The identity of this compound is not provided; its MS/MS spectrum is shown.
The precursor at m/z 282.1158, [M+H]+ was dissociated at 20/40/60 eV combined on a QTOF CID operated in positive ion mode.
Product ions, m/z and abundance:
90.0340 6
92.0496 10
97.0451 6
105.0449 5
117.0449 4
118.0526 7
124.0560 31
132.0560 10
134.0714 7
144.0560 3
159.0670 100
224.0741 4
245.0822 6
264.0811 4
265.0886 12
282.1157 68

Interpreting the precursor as [M+H]+ gives M = 282.1158 - 1.0073, i.e. 281.1085 Da.
10 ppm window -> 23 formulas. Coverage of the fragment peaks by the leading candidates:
C12H13F2N5O -1.0 ppm, 91%
C15H12FN5 +3.0 ppm, 97%
C12H16FN5S -9.0 ppm, 88%
Best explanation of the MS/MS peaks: C15H12FN5 (+3.0 ppm, RDBE 12).
Fragment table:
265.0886 C15H10FN4+, loss of ammonia (H3N)
245.0822 C15H9N4+, loss of FH4N
159.0670 C8H7N4+, loss of C7H6FN
124.0560 C7H7FN+, loss of C8H6N4
97.0451 C6H6F+, loss of C9H7N5
Give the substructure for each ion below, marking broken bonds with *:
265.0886 *C1=Nc2nc3ccccc3n2C(c2ccccc2F)N1
245.0822 *C1=Nc2nc3ccccc3n2C(c2ccccc2*)N1
159.0670 *C(N)=Nc1nc2ccccc2n1*
124.0560 *NC(*)c1ccccc1F
We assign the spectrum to 13-(2-fluorophenyl)-1,8,10,12-tetraazatricyclo[7.4.0.0,2,7]trideca-2,4,6,8,10-pentaen-11-amine, formula C15H12FN5, SMILES NC1=Nc2nc3ccccc3n2C(c2ccccc2F)N1.
